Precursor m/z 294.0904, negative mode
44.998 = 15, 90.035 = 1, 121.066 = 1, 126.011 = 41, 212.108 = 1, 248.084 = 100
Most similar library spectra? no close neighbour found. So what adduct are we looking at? [M+HCOO]-. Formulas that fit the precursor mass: C7H15F4N3S (-0.3 ppm), C14H16ClNO (+0.6 ppm), C9H13F2N3O3 (-1.2 ppm), C10H17FNO3P (-3.3 ppm), C11H17ClFNO2 (-4.0 ppm); 7 CHNOPSFCl formulas within 5 ppm. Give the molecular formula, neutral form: C14H16ClNO. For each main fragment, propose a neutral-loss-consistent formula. 248.084 C14H15ClNO-, 126.011 C6H5ClN-. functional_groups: amide; benzene ring; aryl chloride. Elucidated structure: O=C(Nc1cccc(Cl)c1)C1C2CCCCC21. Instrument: Orbitrap ID-X, MSn scans merged into one pseudo-MS2. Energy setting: merged NCE 15/20/40/60.
